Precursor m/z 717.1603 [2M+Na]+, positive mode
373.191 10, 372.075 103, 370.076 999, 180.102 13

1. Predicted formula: C14H21NO5S2
2. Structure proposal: c1c(C)csc1S(=O)(=O)N1CCCCC1(COC)C(=O)OC
3. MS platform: Bruker timsTOF Pro 2
4. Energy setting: 40 eV
5. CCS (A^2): 248.5
